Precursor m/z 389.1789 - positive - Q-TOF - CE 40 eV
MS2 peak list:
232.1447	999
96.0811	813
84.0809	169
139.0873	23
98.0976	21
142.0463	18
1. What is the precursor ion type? [M+H]+
2. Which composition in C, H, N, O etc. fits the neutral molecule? C20H22F2N4O2
3. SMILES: O=C(CN1CCCCC1C(=O)Nc1cc(F)cc(F)c1)NCc1cccnc1
